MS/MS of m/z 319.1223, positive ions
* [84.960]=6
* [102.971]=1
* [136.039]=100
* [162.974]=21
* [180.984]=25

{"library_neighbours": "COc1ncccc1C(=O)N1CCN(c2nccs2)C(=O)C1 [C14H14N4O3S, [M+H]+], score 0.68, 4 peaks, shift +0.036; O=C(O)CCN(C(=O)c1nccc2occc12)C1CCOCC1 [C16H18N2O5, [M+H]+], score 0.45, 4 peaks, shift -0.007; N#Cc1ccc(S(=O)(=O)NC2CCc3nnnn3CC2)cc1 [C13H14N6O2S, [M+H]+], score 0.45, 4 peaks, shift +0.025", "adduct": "[M+H]+", "candidate_formulas": "C15H18N4O2S (-0.1 ppm), C11H23FO7S (+0.5 ppm), C10H21F2N2O5P (-1.9 ppm), C10H22O11 (-3.7 ppm), C13H25Cl2FO3 (-4.6 ppm); 29 CHNOPSFCl formulas within 5 ppm", "formula": "C15H18N4O2S", "fragments": "136.039 C7H6NO2+", "groups": "amide; methoxy; pyridine; piperazine; thiazole", "smiles": "O(C)c1ccc(C(=O)N2CCN(c3nc(C)cs3)CC2)cn1", "instrument": "Orbitrap ID-X", "collision_energy": "30% (normalized)"}
